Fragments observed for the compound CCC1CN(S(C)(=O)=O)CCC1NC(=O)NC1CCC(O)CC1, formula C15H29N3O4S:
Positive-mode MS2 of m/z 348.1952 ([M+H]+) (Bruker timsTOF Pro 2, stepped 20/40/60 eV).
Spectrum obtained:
strong (>30%): 112.112 [C7H14N+] 190.091 [C8H16NO2S+] 207.117 [C8H19N2O2S+]
medium (5-30%): 81.070 [C6H9+] 82.065 [C5H8N+] 83.086 [C6H11+] 95.085 [C7H11+] 96.081 [C6H10N+] 108.011 [C2H6NO2S+] 110.097 [C7H12N+] 111.105 [C7H13N+] 116.108 [C6H14NO+] 122.028 [C3H8NO2S+] 148.043 [C5H10NO2S+] 348.195 [C15H30N3O4S+]
weak (<5%): 70.065 [C4H8N+]
Collision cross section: 181.1
